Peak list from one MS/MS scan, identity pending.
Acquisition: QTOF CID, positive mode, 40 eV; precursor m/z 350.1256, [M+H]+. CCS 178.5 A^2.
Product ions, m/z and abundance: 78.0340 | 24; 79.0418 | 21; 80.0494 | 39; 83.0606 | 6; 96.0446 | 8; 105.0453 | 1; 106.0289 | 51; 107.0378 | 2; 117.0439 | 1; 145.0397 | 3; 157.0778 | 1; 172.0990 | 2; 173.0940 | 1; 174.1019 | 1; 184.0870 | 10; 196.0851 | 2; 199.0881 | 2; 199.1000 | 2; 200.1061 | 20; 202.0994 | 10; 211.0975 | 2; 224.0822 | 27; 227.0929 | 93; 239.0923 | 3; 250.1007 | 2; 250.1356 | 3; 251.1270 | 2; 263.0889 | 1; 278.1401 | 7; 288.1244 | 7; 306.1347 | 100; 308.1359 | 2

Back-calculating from [M+H]+, 350.1256 - 1.0073 yields a neutral mass of 349.1183 Da.
Formula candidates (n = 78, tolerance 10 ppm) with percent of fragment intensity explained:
C15H16FN5O4 -0.9 ppm, 100%
C16H20N3O4P -2.3 ppm, 100%
C18H15N5O3 +2.4 ppm, 99%
C10H19N7O5S +4.3 ppm, 99%
Candidate C18H15N5O3 preferred (+2.4 ppm, RDBE 14); candidates such as C15H16FN5O4 achieve the same coverage only with more heteroatom kinds.
Going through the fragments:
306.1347 C17H16N5O+, loss of carbon dioxide (CO2)
288.1244 C17H14N5+, loss of CH2O3
227.0929 C12H11N4O+, loss of C6H5NO2
184.0870 C11H10N3+, loss of C7H6N2O3
106.0289 C6H4NO+, loss of C12H12N4O2
96.0446 C5H6NO+, loss of C13H10N4O2
80.0494 C5H6N+, loss of C13H10N4O3
79.0418 C5H5N+, loss of C13H11N4O3
78.0340 C5H4N+, loss of C13H12N4O3
Note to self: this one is C1CC1c1n[nH]c(-c2cccc(NC(=O)c3ccnc(C(=O)O)c3)c2)n1, C18H15N5O3.
